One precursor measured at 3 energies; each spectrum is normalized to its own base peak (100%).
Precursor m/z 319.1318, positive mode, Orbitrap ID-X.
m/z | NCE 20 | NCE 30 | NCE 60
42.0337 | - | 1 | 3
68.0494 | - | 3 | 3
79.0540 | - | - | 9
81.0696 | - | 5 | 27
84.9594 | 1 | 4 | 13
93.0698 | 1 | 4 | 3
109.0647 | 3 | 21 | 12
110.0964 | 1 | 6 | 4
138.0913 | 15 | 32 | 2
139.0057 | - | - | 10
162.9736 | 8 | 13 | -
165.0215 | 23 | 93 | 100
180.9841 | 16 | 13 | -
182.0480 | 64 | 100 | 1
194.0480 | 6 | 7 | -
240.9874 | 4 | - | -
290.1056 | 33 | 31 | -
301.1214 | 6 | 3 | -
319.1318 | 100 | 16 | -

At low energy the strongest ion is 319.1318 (C16H20ClN4O+), but at high energy 165.0215 (C8H6ClN2+) outgrows it.
Question: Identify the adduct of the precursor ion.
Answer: [M+H]+
Question: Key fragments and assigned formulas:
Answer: 290.1056 C15H17ClN3O+, 182.0480 C8H9ClN3+, 165.0215 C8H6ClN2+, 138.0913 C8H12NO+, 109.0647 C7H9O+, 81.0696 C6H9+
Question: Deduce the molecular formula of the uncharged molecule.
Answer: C16H19ClN4O
Question: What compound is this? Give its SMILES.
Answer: O=C(NCc1cn2cc(Cl)ccc2n1)C1CC12CCNCC2
